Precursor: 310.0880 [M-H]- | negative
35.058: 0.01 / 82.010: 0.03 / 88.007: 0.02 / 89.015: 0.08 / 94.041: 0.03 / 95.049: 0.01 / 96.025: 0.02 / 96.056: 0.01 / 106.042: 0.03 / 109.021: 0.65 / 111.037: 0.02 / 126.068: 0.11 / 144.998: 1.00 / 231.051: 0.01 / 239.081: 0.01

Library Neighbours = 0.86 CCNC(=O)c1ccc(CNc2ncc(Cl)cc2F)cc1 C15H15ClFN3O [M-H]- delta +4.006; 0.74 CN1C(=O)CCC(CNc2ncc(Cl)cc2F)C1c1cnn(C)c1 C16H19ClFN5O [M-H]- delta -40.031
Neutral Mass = 311.0949
Candidate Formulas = C13H15ClFN5O (+1.2 ppm), C9H16F2N5O3P (-1.9 ppm), C21H13NO2 (+2.1 ppm), C7H17ClF3N5O3 (-6.2 ppm), C8H17F4N3O3S (+8.4 ppm); 50 CHNOPSFCl formulas within 10 ppm
Formula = C13H15ClFN5O
Fragments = 144.998 C5H3ClFN2-; 126.068 C5H8N3O-; 109.021 C5H2FN2-; 94.041 C4H4N3-; 89.015 C5HN2-
Smiles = COCc1nc2n(n1)CC(Nc1c(F)cncc1Cl)CC2
Instrument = Bruker timsTOF Pro 2
Collision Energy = 60 eV
Ccs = 171.4
